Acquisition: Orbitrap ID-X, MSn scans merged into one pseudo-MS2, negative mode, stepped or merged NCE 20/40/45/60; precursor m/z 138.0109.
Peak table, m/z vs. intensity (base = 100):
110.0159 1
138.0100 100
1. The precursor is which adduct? [M-H]-
2. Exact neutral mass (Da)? 139.0182
3. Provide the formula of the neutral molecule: C5H2FN3O
4. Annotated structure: N#Cc1nc(F)c[nH]c1=O
